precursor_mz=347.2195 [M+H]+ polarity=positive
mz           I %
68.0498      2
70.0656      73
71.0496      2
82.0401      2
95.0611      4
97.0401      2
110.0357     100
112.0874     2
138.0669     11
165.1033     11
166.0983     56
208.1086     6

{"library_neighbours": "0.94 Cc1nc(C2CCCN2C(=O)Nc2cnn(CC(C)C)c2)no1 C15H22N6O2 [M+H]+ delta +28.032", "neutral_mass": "346.2117", "formula": "C17H26N6O2", "fragments": "208.1086 C10H14N3O2+, 166.0983 C8H12N3O+, 165.1033 C9H13N2O+, 138.0669 C6H8N3O+, 110.0357 C4H4N3O+, 95.0611 C5H7N2+, 70.0656 C4H8N+", "smiles": "CC(C)Cn1cc(NC(=O)N2CCCC2c2noc(C(C)C)n2)cn1", "name": "N-[1-(2-methylpropyl)-1H-pyrazol-4-yl]-2-[5-(propan-2-yl)-1,2,4-oxadiazol-3-yl]pyrrolidine-1-carboxamide", "instrument": "Bruker timsTOF Pro 2", "collision_energy": "40 eV", "ccs": "193.4"}
